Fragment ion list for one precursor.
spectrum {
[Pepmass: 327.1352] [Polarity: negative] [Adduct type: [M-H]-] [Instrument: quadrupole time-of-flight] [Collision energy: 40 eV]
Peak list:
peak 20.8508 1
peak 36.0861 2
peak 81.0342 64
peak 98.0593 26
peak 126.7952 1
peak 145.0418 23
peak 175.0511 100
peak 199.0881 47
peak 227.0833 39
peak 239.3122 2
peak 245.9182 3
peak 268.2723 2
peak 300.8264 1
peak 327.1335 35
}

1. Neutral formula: C18H20N2O4
2. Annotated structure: c1(C(=O)Nc2cccc(C(=O)N3CCCC(O)C3)c2)occc1C
